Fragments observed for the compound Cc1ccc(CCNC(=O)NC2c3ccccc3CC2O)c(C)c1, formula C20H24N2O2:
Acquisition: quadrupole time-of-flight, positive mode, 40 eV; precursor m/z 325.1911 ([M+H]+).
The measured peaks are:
large [above 30% of base peak]: 133.102 [C10H13+], 133.065 [C9H9O+]
medium [5-30%]: 131.086 [C10H11+], 115.054 [C9H7+], 105.070 [C8H9+], 91.055 [C7H7+]
small [below 5%]: 103.054 [C8H7+], 79.055 [C6H7+]
CCS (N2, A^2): 171.0
